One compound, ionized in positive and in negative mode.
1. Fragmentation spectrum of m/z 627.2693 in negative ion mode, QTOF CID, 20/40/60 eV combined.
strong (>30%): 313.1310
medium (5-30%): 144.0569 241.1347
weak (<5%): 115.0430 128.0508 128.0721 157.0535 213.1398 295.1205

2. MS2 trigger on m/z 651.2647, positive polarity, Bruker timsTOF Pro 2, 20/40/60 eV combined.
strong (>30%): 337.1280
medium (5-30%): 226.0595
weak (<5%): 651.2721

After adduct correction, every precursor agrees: 314.1383 from 627.2693 as [2M-H]-; 314.1377 from 651.2647 as [2M+Na]+.
Determine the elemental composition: C16H18N4O3. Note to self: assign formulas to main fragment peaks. from the [2M-H]- precursor, 313.1310 C16H17N4O3-, 144.0569 C8H6N3-, 128.0721 C6H10NO2-. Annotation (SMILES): O=C(O)C1CCCCN1C(=O)Cn1cc(-c2ccccc2)nn1.
